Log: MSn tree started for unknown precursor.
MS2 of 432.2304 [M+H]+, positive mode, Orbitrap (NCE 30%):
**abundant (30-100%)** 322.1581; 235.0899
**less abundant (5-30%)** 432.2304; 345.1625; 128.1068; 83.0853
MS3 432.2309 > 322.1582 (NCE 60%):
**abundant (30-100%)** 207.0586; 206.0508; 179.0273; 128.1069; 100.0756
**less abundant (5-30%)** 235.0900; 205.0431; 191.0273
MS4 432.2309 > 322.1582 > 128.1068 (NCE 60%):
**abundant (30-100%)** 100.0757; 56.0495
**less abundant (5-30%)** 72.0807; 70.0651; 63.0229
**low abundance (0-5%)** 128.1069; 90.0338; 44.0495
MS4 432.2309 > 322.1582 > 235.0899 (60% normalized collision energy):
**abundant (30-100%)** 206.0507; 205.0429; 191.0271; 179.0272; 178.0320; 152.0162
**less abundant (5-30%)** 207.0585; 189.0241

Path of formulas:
C23H34N3O3S+ -(C7H10O)-> C16H24N3O2S+ -(C9H10N2OS)-> C7H14NO+
C23H34N3O3S+ -(C7H10O)-> C16H24N3O2S+ -(C4H9NO)-> C12H15N2OS+
Formula	C23H33N3O3S
Smiles	CCOc1cccc2sc(N(CCCN3CCOCC3)C(=O)C3CCCCC3)nc12
